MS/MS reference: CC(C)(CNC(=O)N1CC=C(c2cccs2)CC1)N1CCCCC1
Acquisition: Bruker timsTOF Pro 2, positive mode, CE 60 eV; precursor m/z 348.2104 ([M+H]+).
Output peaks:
- major [over 30%]: 85.040, 86.097, 115.055, 134.019, 135.027, 149.043, 163.022
- moderate [5 to 30%]: 84.082
CCS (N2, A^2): 190.2
